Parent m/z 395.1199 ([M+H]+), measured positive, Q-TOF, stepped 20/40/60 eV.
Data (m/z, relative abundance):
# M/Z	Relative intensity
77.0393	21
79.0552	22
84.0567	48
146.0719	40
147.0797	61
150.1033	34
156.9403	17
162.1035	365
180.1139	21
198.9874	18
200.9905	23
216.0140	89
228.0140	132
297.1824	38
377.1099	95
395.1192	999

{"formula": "C16H23BrN6O", "smiles": "CC(C)c1ncc(Br)c(NCC2CC(c3nncn3C)CC2O)n1"}
